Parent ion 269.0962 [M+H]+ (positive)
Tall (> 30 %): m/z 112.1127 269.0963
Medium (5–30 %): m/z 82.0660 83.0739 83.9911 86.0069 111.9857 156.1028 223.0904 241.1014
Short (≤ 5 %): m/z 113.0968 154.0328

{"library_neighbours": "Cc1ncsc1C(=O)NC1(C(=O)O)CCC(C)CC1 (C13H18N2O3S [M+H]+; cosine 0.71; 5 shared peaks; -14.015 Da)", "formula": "C12H16N2O3S", "fragments": "241.1014 C11H17N2O2S+, 223.0904 C11H15N2OS+, 112.1127 C7H14N+, 111.9857 C4H2NOS+, 86.0069 C3H4NS+", "neutral_losses": "CO (carbon monoxide) to 241.1014, CH2O2 (formic acid (or H2O + CO)) to 223.0904", "groups": "carboxylic acid; amide; pyrrolidine; thiazole", "smiles": "CCCC1(C(=O)O)CCCN1C(=O)c1cncs1", "instrument": "Bruker timsTOF Pro 2", "collision_energy": "20/40/60 eV combined", "ccs": "162.3"}
